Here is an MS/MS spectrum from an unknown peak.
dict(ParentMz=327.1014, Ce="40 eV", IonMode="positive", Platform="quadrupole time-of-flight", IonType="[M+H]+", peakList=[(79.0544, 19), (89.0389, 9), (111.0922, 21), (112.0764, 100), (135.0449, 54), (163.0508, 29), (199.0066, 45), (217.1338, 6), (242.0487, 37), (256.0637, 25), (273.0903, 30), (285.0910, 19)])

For [M+H]+ the neutral molecule weighs 327.1014 - 1.0073 = 326.0941.
Of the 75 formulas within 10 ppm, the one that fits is C14H18N2O5S (+1.5 ppm, RDBE 7).
Product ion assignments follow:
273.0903 C11H17N2O4S+, loss of C3H2O
256.0637 C11H14NO4S+, loss of C3H5NO
242.0487 C10H12NO4S+, loss of C4H7NO
199.0066 C8H7O4S+, loss of C6H12N2O
135.0449 C8H7O2+, loss of C6H12N2O3S
112.0764 C6H10NO+, loss of C8H9NO4S
111.0922 C6H11N2+, loss of C8H8O5S
Structural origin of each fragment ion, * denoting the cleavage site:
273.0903 *N(C)CCN(*)S(=O)(=O)c1ccc(CC(=O)O)cc1
199.0066 *S(=O)(=O)c1ccc(CC(=O)O)cc1
135.0449 *c1ccc(CC(=O)O)cc1
112.0764 *CCC(=O)N(C)CC*
Result: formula C14H18N2O5S, SMILES CN1CCN(S(=O)(=O)c2ccc(CC(=O)O)cc2)CCC1=O
